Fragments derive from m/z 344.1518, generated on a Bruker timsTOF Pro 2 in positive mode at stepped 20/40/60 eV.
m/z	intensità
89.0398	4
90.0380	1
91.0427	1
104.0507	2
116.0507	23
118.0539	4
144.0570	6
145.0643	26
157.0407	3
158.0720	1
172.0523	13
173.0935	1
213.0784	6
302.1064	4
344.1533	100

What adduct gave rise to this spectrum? [M+H]+. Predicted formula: C20H17N5O. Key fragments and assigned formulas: 302.1064 C17H12N5O+; 213.0784 C11H9N4O+; 172.0523 C9H6N3O+; 145.0643 C10H9O+; 144.0570 C8H6N3+; 116.0507 C8H6N+; 89.0398 C7H5+. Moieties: amide, nitrile, benzene ring. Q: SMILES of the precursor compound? C=CCN(Cc1cccc(C#N)c1)C(=O)c1ccc(-c2ncn[nH]2)cc1.
